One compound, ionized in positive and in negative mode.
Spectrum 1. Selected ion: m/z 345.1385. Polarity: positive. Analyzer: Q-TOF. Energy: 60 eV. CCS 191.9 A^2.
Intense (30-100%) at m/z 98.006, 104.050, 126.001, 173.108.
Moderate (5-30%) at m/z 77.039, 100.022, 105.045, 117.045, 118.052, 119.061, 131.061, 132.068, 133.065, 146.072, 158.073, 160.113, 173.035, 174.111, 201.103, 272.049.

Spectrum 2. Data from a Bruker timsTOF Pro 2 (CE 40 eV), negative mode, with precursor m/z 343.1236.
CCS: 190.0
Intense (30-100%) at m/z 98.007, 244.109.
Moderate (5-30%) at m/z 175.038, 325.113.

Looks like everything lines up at 344.1312 from 345.1385 as [M+H]+; 344.1309 from 343.1236 as [M-H]- neutral.
FORMULA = C17H20N4O2S
FRAGMENTS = from the [M+H]+ precursor, 173.108 C11H13N2+, 131.061 C8H7N2+, 126.001 C5H4NOS+, 104.050 C7H6N+, 98.006 C4H4NS+
SMILES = Cc1ncc(C(=O)Nc2ccc(C(N)=O)c(N3CCCCC3)c2)s1
NAME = N-[4-carbamoyl-3-(piperidin-1-yl)phenyl]-2-methyl-1,3-thiazole-5-carboxamide
